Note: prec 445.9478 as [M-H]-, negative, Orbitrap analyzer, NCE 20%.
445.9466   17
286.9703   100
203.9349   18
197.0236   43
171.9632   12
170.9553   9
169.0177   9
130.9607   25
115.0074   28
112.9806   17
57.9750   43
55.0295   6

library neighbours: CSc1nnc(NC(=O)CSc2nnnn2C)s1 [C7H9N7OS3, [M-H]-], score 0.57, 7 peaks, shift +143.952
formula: C13H11Cl2N7OS3
precursor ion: C13H10Cl2N7OS3-
fragments: 57.9750 CNS-
groups: amide, thioether, benzene ring, aryl chloride
smiles: Cn1nnnc1SCC(=O)Nc1nnc(SCc2ccc(Cl)c(Cl)c2)s1
name: N-{5-[(3,4-dichlorobenzyl)sulfanyl]-1,3,4-thiadiazol-2-yl}-2-[(1-methyl-1H-tetrazol-5-yl)sulfanyl]acetamide
